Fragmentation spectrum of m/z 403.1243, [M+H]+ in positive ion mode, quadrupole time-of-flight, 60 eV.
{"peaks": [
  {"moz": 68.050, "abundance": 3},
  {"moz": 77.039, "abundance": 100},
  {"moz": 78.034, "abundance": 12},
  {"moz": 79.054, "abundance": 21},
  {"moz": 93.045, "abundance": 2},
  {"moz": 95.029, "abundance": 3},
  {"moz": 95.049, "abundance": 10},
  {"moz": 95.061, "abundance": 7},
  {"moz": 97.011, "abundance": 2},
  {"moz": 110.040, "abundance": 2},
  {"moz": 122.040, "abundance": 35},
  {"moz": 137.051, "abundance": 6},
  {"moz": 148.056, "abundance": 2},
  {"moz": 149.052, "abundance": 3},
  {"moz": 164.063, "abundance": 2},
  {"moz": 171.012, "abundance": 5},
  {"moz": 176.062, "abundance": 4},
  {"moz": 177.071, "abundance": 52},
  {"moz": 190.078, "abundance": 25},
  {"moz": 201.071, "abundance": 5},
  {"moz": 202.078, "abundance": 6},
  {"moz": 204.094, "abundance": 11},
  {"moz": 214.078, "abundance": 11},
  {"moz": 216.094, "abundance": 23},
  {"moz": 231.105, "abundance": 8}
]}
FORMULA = C19H19FN4O3S
SMILES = COc1ccccc1S(=O)(=O)NC1CCc2nnc(-c3ccc(F)cc3)n2C1
